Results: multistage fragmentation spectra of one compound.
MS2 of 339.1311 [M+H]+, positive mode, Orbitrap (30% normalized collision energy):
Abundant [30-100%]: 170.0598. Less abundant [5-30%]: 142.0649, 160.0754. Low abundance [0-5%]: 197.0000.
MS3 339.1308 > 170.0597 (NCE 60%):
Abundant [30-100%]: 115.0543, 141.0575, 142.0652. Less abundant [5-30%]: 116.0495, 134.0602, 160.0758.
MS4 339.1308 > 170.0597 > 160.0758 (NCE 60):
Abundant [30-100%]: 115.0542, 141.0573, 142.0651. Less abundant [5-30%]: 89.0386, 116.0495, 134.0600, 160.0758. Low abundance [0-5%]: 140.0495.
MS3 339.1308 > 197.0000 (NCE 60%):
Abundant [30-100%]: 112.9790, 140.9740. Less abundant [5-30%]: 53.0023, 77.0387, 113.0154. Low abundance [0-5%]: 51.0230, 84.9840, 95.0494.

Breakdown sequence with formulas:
C17H18F3N2O2+ -(C6H10F3NO)-> C11H8NO+
formula	C17H17F3N2O2
smiles	O=C(Cc1cccc2cccnc12)N1CCC(O)(C(F)(F)F)CC1
name	1-[4-hydroxy-4-(trifluoromethyl)piperidin-1-yl]-2-(quinolin-8-yl)ethan-1-one
